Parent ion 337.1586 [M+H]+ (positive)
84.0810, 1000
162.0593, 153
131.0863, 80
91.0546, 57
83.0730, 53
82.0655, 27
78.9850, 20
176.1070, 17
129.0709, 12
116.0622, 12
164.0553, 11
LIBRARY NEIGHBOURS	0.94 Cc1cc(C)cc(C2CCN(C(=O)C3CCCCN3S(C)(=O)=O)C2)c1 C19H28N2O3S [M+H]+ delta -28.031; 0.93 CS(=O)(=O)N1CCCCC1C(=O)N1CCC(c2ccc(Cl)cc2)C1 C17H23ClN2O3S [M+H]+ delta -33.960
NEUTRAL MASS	336.1508
FORMULA	C17H24N2O3S
FRAGMENTS	162.0593 C6H12NO2S+, 131.0863 C10H11+, 91.0546 C7H7+, 84.0810 C5H10N+, 83.0730 C5H9N+
SMILES	CS(=O)(=O)N1CCCCC1C(=O)N1CCC(c2ccccc2)C1
NAME	1-methanesulfonyl-2-(3-phenylpyrrolidine-1-carbonyl)piperidine
INSTRUMENT	Bruker timsTOF Pro 2
COLLISION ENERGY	60 eV
CCS	178.4
